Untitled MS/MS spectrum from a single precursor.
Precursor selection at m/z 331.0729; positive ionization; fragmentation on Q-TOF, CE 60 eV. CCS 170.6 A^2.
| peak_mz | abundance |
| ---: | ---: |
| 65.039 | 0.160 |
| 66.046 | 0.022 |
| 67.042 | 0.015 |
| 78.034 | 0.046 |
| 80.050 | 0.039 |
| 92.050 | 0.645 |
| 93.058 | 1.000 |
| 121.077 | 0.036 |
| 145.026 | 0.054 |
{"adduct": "[M+H]+", "neutral_mass": "330.0650", "precursor_ion": "C14H14F3N2O2S+", "formula": "C14H13F3N2O2S", "name": "N-methyl-N-[(pyridin-2-yl)methyl]-4-(trifluoromethyl)benzene-1-sulfonamide", "smiles": "CN(Cc1ccccn1)S(=O)(=O)c1ccc(C(F)(F)F)cc1"}
